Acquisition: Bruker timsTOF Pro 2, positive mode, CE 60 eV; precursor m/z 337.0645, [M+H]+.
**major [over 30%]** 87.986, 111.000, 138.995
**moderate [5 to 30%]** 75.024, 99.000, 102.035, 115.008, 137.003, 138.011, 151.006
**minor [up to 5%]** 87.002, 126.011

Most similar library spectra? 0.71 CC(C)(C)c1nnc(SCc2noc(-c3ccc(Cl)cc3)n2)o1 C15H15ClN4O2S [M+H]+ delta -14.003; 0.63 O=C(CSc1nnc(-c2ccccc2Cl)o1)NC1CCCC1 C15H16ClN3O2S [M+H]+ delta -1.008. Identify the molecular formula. C13H13ClN6OS. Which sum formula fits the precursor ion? C13H14ClN6OS+. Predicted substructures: thioether; benzene ring; aryl chloride. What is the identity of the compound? 5-({[5-(2-chlorophenyl)-1,3,4-oxadiazol-2-yl]sulfanyl}methyl)-1-propyl-1H-1,2,3,4-tetrazole. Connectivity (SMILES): CCCn1nnnc1CSc1nnc(-c2ccccc2Cl)o1.
